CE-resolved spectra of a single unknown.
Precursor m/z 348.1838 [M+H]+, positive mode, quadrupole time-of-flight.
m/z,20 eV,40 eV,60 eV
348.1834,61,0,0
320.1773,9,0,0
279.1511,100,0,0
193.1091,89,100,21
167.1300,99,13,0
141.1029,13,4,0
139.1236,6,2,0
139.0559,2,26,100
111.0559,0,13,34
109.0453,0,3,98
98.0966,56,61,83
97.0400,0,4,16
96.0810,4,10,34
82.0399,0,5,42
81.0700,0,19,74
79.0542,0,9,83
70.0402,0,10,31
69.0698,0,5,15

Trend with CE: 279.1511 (C15H20FN2O2+) dominant early, 139.0559 (C8H8FO+) dominant late.
Question: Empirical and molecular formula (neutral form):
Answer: C17H22FN5O2
Question: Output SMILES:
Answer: COc1cc(F)cc(CNC(=O)N2CCCC(Cn3ccnn3)C2)c1
